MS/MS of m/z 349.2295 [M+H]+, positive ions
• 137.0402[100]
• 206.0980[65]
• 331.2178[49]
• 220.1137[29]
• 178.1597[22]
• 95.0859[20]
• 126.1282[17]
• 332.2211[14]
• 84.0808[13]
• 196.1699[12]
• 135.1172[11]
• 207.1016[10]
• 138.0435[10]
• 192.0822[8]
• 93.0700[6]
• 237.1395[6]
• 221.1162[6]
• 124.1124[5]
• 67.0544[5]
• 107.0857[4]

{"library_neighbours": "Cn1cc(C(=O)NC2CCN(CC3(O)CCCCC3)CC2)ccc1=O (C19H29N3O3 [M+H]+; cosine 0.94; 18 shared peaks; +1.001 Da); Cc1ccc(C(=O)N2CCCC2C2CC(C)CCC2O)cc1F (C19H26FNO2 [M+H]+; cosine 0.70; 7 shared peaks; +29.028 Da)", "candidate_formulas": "C20H29FN2O2 (+2.6 ppm), C10H27F3N8O2 (+3.8 ppm), C19H37ClOS (-9.0 ppm); 22 CHNOPSFCl formulas within 10 ppm", "formula": "C20H29FN2O2", "neutral_losses": "H2O (water) to 331.2178", "diagnostic_ions": "84.0808 = tetrahydropyridinium (piperidine type)", "smiles": "N(C(=O)c1cccc(C)c1F)C1CCN(CC2(O)CCCCC2)CC1", "instrument": "Bruker timsTOF Pro 2", "collision_energy": "40 eV", "ccs": "186.6"}
